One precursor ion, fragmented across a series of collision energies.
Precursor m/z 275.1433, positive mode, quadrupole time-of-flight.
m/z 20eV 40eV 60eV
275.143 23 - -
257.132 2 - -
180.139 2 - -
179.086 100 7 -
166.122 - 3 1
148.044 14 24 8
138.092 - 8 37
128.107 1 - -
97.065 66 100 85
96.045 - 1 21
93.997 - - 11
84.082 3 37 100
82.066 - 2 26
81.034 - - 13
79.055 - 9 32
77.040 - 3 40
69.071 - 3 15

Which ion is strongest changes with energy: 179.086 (C6H15N2O2S+) at the low end, 84.082 (C5H10N+) at the high end.
1. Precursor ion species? [M+H]+
2. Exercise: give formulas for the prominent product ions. 179.086 C6H15N2O2S+; 148.044 C5H10NO2S+; 138.092 C8H12NO+; 97.065 C6H9O+; 96.045 C5H6NO+; 93.997 CH4NO2S+; 84.082 C5H10N+; 82.066 C5H8N+
3. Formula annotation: C12H22N2O3S
4. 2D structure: CNS(=O)(=O)C1CCN(C(=O)C2CC2(C)C)CC1
